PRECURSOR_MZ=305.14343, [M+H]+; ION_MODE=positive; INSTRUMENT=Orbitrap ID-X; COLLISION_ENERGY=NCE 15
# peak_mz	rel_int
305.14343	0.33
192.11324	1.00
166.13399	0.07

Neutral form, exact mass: 304.1358. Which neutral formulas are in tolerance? C15H20N4OS (+1.2 ppm), C11H23ClF2N2O3 (-1.2 ppm), C12H21FN4O2S (-2.5 ppm), C12H18F6N2 (-4.2 ppm); 16 CHNOPSFCl formulas within 5 ppm. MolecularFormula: C15H20N4OS. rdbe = 8. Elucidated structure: Cc1cscc1NC(=O)N1CCCC(c2ccn(C)n2)C1.
